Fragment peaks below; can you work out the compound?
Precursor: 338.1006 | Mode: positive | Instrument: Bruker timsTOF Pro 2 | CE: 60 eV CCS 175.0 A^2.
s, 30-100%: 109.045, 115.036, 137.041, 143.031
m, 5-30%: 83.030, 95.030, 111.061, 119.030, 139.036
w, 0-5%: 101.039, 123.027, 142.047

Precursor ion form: [M+H]+. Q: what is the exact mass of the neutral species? 337.0926. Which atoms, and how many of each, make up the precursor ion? C17H15F3NO3+. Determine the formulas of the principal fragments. 142.047 C7H6F2N+; 115.036 C6H5F2+. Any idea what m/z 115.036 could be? C6H5F2+. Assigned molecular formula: C17H14F3NO3. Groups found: carboxylic acid; amide; benzene ring; aryl fluoride. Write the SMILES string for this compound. Cc1cc(F)cc(C(=O)NC(CC(=O)O)c2ccc(F)cc2F)c1.
